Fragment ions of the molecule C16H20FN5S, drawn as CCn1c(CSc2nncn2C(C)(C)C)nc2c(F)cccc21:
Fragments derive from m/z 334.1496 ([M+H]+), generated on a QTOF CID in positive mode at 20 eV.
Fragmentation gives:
abundant, > 30 %: 278.0873 [C12H13FN5S+]
less abundant, 5–30 %: 177.0829 [C10H10FN2+], 209.0548 [C10H10FN2S+], 334.1511 [C16H21FN5S+]
Ion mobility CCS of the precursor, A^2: 175.5
